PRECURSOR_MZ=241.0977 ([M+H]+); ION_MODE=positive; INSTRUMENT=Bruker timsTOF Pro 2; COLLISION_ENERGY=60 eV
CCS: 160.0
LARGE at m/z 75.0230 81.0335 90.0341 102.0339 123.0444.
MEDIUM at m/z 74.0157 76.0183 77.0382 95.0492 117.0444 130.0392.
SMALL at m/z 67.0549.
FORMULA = C14H12N2O2
NAME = N-(3-cyanophenyl)-2,5-dimethylfuran-3-carboxamide
SMILES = Cc1cc(C(=O)Nc2cccc(C#N)c2)c(C)o1
